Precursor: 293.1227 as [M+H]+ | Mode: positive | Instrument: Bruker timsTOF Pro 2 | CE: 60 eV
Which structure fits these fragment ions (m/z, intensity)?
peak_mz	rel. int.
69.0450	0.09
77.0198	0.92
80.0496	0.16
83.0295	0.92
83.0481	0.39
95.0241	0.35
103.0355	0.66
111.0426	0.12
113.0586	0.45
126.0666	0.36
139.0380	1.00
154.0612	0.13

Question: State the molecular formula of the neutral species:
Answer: C11H15F3N4O2
Question: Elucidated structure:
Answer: COc1nn(C)cc1NC(=O)NCC1CC1C(F)(F)F
